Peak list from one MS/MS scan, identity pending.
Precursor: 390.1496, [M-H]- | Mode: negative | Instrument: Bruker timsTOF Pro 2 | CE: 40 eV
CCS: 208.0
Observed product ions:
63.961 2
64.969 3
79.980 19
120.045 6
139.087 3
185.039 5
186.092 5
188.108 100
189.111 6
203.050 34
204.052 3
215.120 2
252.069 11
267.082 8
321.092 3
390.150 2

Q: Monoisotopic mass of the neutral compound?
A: 391.1566
Q: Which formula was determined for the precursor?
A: C19H24N3O4S-
Q: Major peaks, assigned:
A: 252.069 C12H14NO3S-, 188.108 C12H14NO-, 79.980 H2NO2S-
Q: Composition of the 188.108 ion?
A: C12H14NO-
Q: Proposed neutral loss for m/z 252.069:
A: C7H10N2O
Q: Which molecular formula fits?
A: C19H25N3O4S
Q: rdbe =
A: 9
Q: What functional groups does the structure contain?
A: amide, sulfonamide, benzene ring, piperidine
Q: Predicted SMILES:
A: CC(C)c1cc(CNS(=O)(=O)C2CCCN(C(=O)c3ccccc3)C2)on1
